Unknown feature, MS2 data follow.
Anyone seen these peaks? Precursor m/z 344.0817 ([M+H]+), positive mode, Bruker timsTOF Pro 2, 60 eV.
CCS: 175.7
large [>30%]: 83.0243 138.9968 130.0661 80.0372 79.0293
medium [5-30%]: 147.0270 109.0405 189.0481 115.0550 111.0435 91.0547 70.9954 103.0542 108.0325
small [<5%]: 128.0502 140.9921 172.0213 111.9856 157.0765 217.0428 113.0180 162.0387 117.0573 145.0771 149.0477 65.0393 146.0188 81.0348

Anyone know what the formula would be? C15H13N5O3S. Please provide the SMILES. Cn1ncc([N+](=O)[O-])c1C(=O)Nc1nc(Cc2ccccc2)cs1. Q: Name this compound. N-(4-benzyl-1,3-thiazol-2-yl)-1-methyl-4-nitro-1H-pyrazole-5-carboxamide.
